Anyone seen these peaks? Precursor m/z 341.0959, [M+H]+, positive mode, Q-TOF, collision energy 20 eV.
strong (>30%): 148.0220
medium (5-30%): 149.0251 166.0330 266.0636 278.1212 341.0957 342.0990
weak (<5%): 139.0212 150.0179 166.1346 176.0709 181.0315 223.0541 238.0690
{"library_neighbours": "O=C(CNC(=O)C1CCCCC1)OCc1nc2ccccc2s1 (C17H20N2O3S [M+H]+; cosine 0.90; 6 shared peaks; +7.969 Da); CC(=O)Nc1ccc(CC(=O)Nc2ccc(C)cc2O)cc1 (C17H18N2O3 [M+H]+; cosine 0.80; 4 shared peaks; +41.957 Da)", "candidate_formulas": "C18H16N2O3S (+1.4 ppm), C10H12N8O6 (+1.9 ppm), C17H21ClO3S (-4.0 ppm), C19H17O4P (+6.4 ppm), C17H19Cl2FN2 (-6.8 ppm); 96 CHNOPSFCl formulas within 10 ppm", "formula": "C18H16N2O3S", "smiles": "O=C(Cc1ccccc1)NCC(=O)OCc1nc2ccccc2s1", "name": "(1,3-benzothiazol-2-yl)methyl 2-(2-phenylacetamido)acetate"}
